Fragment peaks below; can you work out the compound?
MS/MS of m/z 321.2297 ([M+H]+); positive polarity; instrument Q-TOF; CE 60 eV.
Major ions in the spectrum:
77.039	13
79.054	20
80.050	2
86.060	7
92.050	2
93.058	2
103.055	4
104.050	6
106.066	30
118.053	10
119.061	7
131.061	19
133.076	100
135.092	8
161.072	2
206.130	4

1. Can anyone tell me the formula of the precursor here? C17H29N4O2+
2. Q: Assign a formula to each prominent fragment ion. 133.076 C8H9N2+; 106.066 C7H8N+; 79.054 C6H7+
3. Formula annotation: C17H28N4O2
4. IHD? 6
5. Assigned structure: CC(C)CCC(=O)NC1CCCc2cn(CC(=O)N(C)C)nc21
